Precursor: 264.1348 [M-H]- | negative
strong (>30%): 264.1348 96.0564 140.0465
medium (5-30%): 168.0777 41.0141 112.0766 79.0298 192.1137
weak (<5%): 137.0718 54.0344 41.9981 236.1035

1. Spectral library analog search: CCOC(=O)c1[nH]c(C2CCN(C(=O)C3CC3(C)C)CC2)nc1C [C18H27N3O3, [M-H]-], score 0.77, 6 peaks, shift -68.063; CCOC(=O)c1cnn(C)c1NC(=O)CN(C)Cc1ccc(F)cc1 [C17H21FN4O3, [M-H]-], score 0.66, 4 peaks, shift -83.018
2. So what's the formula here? C13H19N3O3
3. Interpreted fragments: 168.0777 C7H10N3O2-; 140.0465 C5H6N3O2-; 96.0564 C4H6N3-
4. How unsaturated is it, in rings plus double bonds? 6
5. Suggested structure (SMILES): CCOC(=O)c1[nH]nc(NC(=O)C(C)C2CC2)c1C
6. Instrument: Orbitrap ID-X
7. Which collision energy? NCE 20/30/45/60 merged
